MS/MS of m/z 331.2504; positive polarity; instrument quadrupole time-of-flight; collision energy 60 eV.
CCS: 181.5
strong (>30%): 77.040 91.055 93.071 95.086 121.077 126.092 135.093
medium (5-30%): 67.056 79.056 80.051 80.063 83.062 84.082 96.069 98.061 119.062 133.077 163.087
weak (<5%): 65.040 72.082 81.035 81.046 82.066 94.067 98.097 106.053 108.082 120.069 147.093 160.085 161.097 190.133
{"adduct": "[M+H]+", "formula": "C19H30N4O", "smiles": "C1CC1C(NCC1CCC(=O)N(CC)C1c1nccn1C)C1CC1", "name": "(5R,6S)-5-{[(dicyclopropylmethyl)amino]methyl}-1-ethyl-6-(1-methyl-1H-imidazol-2-yl)piperidin-2-one"}
